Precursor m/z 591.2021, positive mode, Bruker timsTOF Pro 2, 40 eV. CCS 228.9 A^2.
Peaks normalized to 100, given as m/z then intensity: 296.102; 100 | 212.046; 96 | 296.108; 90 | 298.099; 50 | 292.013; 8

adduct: [2M+H]+
neutral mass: 295.0975
formula: C15H18ClNO3
fragments: 296.102 C15H19ClNO3+, 212.046 C10H11ClNO2+
smiles: COc1cc(Cl)ccc1C(=O)N1CCOCC1C1CC1
